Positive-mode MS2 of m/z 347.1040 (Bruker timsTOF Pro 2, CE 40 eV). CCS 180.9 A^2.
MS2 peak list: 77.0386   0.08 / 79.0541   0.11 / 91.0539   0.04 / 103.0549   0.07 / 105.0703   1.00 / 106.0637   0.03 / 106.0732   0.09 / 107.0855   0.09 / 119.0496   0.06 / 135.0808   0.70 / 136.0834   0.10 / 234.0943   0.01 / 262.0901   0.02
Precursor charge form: [M+Na]+. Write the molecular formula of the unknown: C15H20N2O4S. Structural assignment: COc1ccc(C)cc1CS(=O)(=O)Cc1nnc(C(C)C)o1.
